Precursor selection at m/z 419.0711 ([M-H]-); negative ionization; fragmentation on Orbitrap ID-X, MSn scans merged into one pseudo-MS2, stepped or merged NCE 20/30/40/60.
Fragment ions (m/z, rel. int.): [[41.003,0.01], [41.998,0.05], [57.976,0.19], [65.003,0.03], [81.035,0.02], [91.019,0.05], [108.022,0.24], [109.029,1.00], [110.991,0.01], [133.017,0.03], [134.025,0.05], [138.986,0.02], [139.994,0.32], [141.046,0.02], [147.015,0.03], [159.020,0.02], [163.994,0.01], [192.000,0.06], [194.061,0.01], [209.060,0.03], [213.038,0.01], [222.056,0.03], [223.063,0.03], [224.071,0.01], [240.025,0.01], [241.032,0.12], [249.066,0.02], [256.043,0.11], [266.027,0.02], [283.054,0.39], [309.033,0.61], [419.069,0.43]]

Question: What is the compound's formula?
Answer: C22H16N2O5S
Question: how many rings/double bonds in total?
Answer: 16
Question: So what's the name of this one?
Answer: COH29
Question: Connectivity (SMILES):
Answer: O=C(Nc1nc(-c2ccc(O)c(O)c2)c(-c2ccccc2)s1)c1ccc(O)c(O)c1
